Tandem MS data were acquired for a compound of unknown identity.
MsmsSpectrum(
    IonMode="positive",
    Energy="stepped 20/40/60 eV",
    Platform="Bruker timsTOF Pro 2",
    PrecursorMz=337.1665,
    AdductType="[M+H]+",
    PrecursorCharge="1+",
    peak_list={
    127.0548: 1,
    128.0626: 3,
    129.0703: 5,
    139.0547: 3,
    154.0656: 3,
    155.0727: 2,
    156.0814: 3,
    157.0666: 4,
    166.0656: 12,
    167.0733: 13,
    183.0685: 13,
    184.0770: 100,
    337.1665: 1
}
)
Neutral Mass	336.1586
Fragments	184.0770 C12H10NO+, 183.0685 C10H7N4+, 167.0733 C12H9N+, 166.0656 C12H8N+, 156.0814 C11H10N+
Formula	C19H20N4O2
Smiles	c1ccccc1Cc1c[nH]cc1C(=O)N1CCC(c2nc(C)no2)C1
